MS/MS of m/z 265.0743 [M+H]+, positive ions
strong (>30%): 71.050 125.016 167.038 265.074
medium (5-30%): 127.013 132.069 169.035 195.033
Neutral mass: 264.0666. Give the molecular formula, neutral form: C13H13ClN2O2. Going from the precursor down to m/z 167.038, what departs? C5H6O2. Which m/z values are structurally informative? 125.016 = chlorobenzyl. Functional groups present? benzene ring; aryl chloride. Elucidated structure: Clc1ccccc1Cc1noc(C2CCCO2)n1. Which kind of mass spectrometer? Bruker timsTOF Pro 2. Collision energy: 20 eV. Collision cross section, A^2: 153.3.
